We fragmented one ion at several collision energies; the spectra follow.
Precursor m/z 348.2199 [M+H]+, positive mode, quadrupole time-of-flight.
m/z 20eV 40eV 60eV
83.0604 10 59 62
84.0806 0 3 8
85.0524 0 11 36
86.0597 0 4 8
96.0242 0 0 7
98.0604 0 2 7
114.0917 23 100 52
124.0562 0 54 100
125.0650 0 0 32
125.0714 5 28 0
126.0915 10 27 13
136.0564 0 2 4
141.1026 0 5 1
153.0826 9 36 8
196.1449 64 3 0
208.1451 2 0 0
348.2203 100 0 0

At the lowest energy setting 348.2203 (C18H27FN5O+) is the base peak; at the highest, 124.0562 (C7H7FN+) is.
{"fragments": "196.1449 C10H18N3O+, 153.0826 C8H10FN2+, 126.0915 C7H12NO+, 125.0714 C6H9N2O+, 125.0650 C7H8FN+, 124.0562 C7H7FN+, 114.0917 C6H12NO+, 83.0604 C4H7N2+", "formula": "C18H26FN5O", "smiles": "C1(CNC(C)c2cncc(F)c2)OCCN(CC)C1c1cncn1C", "name": "{[(2S,3S)-4-ethyl-3-(1-methyl-1H-imidazol-5-yl)morpholin-2-yl]methyl}[1-(5-fluoropyridin-3-yl)ethyl]amine"}
